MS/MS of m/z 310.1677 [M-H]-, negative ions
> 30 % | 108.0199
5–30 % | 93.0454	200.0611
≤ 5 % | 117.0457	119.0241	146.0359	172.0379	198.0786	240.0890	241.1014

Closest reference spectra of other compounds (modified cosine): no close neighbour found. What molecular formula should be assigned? C17H21N5O. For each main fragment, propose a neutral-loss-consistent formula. 117.0457 C7H5N2-, 108.0199 C4H2N3O-, 93.0454 C5H5N2-. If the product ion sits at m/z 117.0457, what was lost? C10H15N3O. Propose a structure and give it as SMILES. c1nn(C(C)C2CC2)cc1NC(=O)c1ccc(NC2CC2)nc1. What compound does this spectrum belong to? 6-(cyclopropylamino)-N-[1-(1-cyclopropylethyl)-1H-pyrazol-4-yl]pyridine-3-carboxamide. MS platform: Bruker timsTOF Pro 2. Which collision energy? 60 eV. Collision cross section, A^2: 190.2.
